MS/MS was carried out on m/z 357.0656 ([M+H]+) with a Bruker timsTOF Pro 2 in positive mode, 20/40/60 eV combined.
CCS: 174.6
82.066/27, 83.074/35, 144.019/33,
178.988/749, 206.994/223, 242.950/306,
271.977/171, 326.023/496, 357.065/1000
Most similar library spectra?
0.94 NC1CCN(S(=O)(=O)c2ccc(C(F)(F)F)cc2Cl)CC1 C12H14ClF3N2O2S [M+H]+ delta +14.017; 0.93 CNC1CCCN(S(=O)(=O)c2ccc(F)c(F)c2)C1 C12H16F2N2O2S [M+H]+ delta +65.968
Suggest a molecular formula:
C13H16ClF3N2O2S
Substructures:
secondary amine; sulfonamide; benzene ring; piperidine; trifluoromethyl; aryl chloride
Canonical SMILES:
CNC1CCN(S(=O)(=O)c2ccc(C(F)(F)F)cc2Cl)CC1
Identity:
1-[2-chloro-4-(trifluoromethyl)benzenesulfonyl]-N-methylpiperidin-4-amine
